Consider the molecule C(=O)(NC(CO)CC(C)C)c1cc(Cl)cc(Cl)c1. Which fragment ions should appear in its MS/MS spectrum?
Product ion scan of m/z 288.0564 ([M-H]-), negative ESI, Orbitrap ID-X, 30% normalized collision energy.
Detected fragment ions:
m/e|Intensity [%]|label
41.998|100|CNO-
142.087|54|C7H12NO2-
144.961|44|C6H3Cl2-
187.967|2|C7H4Cl2NO-
258.046|2|C12H14Cl2NO-
270.046|3|C13H14Cl2NO-
286.041|4|
288.056|38|C13H16Cl2NO2-
